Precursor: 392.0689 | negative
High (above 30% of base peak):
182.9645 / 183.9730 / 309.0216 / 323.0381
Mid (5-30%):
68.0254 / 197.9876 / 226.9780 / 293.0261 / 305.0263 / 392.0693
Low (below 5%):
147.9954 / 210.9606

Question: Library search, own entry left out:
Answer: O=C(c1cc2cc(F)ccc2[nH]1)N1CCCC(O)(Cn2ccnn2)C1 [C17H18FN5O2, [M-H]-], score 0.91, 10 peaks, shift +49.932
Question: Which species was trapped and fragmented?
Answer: [M-H]-
Question: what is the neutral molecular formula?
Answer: C17H17Cl2N5O2
Question: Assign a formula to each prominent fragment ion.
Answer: 323.0381 C15H13Cl2N2O2-; 309.0216 C14H11Cl2N2O2-; 305.0263 C15H11Cl2N2O-; 293.0261 C14H11Cl2N2O-; 226.9780 C9H5Cl2N2O-; 183.9730 C8H4Cl2N-; 182.9645 C8H3Cl2N-; 68.0254 C2H2N3-
Question: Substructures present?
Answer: amide, alcohol, benzene ring, indole, piperidine, aryl chloride
Question: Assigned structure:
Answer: n1ccn(CC2(O)CCCN(C(=O)c3cc4c(Cl)c(Cl)ccc4[nH]3)C2)n1
Question: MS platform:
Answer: Bruker timsTOF Pro 2
Question: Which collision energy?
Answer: 40 eV
Question: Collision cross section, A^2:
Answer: 186.2
